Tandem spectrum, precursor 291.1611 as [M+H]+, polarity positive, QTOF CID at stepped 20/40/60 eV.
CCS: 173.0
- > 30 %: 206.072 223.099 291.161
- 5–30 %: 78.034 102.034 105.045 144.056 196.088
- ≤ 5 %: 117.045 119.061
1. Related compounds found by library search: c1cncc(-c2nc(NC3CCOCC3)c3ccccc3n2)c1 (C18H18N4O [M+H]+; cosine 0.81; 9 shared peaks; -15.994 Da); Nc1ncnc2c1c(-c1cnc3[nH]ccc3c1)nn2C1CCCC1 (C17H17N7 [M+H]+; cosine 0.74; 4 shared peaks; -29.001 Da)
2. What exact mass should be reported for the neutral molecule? 290.1531
3. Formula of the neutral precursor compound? C18H18N4
4. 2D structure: c1cncc(-c2nc(NC3CCCC3)c3ccccc3n2)c1
5. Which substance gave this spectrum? N-cyclopentyl-2-(pyridin-3-yl)quinazolin-4-amine
